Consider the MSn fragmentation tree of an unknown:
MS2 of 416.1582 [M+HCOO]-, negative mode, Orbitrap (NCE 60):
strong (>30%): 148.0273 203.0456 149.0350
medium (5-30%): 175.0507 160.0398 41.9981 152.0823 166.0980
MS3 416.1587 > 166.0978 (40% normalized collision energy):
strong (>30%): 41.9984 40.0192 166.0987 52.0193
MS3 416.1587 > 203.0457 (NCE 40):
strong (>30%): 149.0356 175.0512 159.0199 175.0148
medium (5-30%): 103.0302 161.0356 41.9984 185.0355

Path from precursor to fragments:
C19H22N5O6- -(C11H10N2O5)-> C8H12N3O-
C19H22N5O6- -(C9H15N3O3)-> C10H7N2O3-
{"formula": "C18H21N5O4", "smiles": "Cc1noc(C2CCN(C(=O)Nc3ccc4c(c3)NC(=O)C(C)O4)CC2)n1"}
